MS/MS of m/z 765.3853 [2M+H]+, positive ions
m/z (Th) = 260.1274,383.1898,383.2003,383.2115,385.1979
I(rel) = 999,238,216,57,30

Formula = C22H26N2O4
Rdbe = 11
Groups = amide, phenol, methoxy, benzene ring
Smiles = CCN(CC(=O)Nc1ccccc1OC)C(=O)C1CCCc2c(O)cccc21
Name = 2-[N-ethyl-1-(5-hydroxy-1,2,3,4-tetrahydronaphthalen-1-yl)formamido]-N-(2-methoxyphenyl)acetamide
Instrument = Bruker timsTOF Pro 2
Collision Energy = 20 eV
Ccs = 278.1
